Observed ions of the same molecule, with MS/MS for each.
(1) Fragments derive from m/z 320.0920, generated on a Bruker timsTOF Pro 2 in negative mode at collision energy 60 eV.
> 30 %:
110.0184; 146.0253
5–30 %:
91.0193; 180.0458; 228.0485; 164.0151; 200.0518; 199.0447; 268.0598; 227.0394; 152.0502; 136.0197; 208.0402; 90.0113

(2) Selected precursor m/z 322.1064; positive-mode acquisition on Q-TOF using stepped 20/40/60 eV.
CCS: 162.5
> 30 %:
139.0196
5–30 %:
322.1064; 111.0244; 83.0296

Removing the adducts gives 321.0993 from 320.0920 as [M-H]-; 321.0991 from 322.1064 as [M+H]+.
{"formula": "C14H15F4NO3", "fragments": "from the [M+H]+ precursor, 111.0244 C6H4FO+, 83.0296 C5H4F+", "smiles": "COC1(C(F)(F)F)CCCN(C(=O)c2cccc(O)c2F)C1"}
